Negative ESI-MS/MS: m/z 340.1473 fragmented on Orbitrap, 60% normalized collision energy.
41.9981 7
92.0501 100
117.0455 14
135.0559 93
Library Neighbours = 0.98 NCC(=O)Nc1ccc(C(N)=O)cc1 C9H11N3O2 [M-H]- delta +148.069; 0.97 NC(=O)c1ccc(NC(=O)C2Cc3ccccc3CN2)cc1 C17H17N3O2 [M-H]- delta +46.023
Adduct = [M-H]-
Candidate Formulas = C21H24ClNO (-0.2 ppm), C11H22ClF2N7O (+1.0 ppm), C19H20FN3O2 (+1.8 ppm); 24 CHNOPSFCl formulas within 5 ppm
Formula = C19H20FN3O2
Smiles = NC(=O)c1ccc(NC(=O)N2CCCC2Cc2ccc(F)cc2)cc1
